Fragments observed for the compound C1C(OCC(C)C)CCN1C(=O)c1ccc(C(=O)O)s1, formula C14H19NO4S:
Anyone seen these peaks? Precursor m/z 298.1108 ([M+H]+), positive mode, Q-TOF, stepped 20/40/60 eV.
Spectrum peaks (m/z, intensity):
MID [5 to 30%]:
110.9908 [C5H3OS+],242.0491 [C10H12NO4S+],224.0385 [C10H10NO3S+],82.9956 [C4H3S+]
HIGH [over 30%]:
154.9806 [C6H3O3S+],298.1113 [C14H20NO4S+]
Ion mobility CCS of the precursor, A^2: 171.3
